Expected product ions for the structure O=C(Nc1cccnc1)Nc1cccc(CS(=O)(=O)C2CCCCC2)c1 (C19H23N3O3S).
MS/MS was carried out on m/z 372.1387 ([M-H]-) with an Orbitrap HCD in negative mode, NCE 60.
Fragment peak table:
63.9619 | 100 / 64.9698 | 6 / 79.9568 | 2 / 93.0453 | 73 /
105.0579 | 5 / 132.0449 | 15 / 147.0479 | 83 / 194.9989 | 4
